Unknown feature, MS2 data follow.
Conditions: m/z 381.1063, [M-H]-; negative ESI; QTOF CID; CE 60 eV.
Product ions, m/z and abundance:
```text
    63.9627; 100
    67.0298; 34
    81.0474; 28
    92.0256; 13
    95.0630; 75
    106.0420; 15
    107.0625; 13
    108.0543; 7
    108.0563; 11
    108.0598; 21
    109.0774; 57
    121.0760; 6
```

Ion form [M-H]-; neutral M computed as 381.1063 + 1.0073 = 382.1136.
10 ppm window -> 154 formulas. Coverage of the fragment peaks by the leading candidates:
C16H22N4O3S2 +0.6 ppm, 100%
C11H25F2N2O6PS -0.8 ppm, 98%
C15H24ClFN2O4S +1.7 ppm, 100%
C14H24FN2O5PS +2.1 ppm, 100%
C13H23FN4O4S2 -2.4 ppm, 100%
Fragment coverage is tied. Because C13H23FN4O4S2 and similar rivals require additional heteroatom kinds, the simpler C16H22N4O3S2 is chosen (+0.6 ppm; RDBE 8).
Top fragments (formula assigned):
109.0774 C6H9N2-, loss of C10H12N2O3S2
95.0630 C5H7N2-, loss of C11H14N2O3S2
81.0474 C4H5N2-, loss of C12H16N2O3S2
67.0298 C3H3N2-, loss of C13H18N2O3S2
63.9627 O2S-, loss of C16H21N4OS
Parts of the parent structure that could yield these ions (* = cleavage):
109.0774 *C(*)c1cnn(CC)c1
95.0630 *c1cnn(CC)c1
81.0474 *Cn1cc(*)cn1
67.0298 *c1cnn(*)c1
The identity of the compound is CCn1cc(C2CS(=O)(=O)CCN2C(=O)NCCc2ccsc2)cn1, formula C16H22N4O3S2.
